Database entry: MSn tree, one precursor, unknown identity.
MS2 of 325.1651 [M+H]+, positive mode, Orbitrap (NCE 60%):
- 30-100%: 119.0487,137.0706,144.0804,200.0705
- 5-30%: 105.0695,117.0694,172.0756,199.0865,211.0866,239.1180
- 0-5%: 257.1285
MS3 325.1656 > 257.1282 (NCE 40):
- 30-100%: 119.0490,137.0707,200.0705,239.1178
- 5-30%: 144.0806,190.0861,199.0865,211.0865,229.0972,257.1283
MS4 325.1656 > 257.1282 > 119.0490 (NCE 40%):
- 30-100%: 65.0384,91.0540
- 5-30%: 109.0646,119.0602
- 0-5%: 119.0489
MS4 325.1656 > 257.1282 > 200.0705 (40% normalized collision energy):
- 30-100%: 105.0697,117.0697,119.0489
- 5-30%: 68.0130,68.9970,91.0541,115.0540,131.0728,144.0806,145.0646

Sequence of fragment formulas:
C18H21N4O2+ -(C3H4N2)-> C15H17N2O2+ -(C3H7N)-> C12H10NO2+
Identify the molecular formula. C18H20N4O2
Q: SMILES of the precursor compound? Cc1ccc(-c2cc(CC(=O)NCCCn3ccnc3)no2)cc1
